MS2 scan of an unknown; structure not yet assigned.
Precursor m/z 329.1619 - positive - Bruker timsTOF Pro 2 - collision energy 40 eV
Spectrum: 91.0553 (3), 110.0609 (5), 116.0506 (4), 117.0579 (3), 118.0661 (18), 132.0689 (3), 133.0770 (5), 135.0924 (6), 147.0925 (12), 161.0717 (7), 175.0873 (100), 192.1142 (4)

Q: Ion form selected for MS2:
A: [M+H]+
Q: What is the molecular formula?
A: C17H20N4O3
Q: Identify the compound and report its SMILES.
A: c1(C2C(NC(=O)Cc3c(C)noc3C)CC(=O)N2C)cccnc1
